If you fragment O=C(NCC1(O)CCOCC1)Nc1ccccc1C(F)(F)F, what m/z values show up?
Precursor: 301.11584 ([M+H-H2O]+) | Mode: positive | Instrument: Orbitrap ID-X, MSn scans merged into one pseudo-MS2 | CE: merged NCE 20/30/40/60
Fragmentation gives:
DOMINANT [>30%]: m/z 84.08030 [C5H10N+]	97.06439 [C6H9O+]	301.11581 [C14H16F3N2O2+]
INTERMEDIATE [5-30%]: m/z 41.03853 [C3H5+]	43.01777 [C2H3O+]	67.05388 [C5H7+]	69.06955 [C5H9+]	79.05388 [C6H7+]	96.08041 [C6H10N+]	114.09092 [C6H12NO+]	128.06146	143.08510	153.03410	168.02515 [C8H4F2NO+]	185.05179 [C8H7F2N2O+]	271.10527 [C13H14F3N2O+]
